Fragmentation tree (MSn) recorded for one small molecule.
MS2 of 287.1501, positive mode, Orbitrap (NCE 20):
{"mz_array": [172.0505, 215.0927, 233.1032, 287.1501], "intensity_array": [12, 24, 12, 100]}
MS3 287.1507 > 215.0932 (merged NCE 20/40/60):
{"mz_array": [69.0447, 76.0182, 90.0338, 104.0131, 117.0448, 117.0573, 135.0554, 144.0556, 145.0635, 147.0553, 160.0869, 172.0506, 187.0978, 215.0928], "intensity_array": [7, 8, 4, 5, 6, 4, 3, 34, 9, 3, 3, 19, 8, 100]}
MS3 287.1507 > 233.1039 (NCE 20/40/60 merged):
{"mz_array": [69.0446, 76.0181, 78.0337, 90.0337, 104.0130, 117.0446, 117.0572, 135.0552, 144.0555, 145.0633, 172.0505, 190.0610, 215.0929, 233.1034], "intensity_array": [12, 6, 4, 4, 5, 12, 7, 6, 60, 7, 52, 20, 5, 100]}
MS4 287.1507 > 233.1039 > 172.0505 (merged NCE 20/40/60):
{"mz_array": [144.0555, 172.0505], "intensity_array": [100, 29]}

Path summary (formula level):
C15H19N4O2+ -(C4H8O)-> C11H11N4O+
C15H19N4O2+ -(C4H6)-> C11H13N4O2+ -(C2H7NO)-> C9H6N3O+
What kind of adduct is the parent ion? [M+H]+
Identify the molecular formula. C15H18N4O2
Proposed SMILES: CC1CCOCCN1C(=O)c1ccnc(-n2cccn2)c1
